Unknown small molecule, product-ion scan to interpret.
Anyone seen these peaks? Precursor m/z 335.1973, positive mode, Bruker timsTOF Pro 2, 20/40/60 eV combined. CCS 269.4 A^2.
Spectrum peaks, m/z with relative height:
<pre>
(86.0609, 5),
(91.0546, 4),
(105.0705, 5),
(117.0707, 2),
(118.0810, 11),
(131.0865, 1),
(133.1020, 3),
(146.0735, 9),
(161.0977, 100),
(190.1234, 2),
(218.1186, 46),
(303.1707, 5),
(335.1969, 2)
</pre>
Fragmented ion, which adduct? [M+H]+
So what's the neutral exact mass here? 334.1893
Give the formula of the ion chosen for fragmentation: C18H27N2O4+
Which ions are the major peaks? 303.1707 C17H23N2O3+, 218.1186 C13H16NO2+, 161.0977 C11H13O+, 146.0735 C10H10O+, 133.1020 C10H13+, 86.0609 C4H8NO+
Fragment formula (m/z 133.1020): C10H13+
Neutral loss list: CH4O (methanol) to 303.1707
Which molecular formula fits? C18H26N2O4
Rings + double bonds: 7
Which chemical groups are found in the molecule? amide; methoxy; benzene ring; morpholine
Structural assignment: CC(C)(C)c1ccc(C(=O)NCC(=O)N2CCOC(OC)C2)cc1
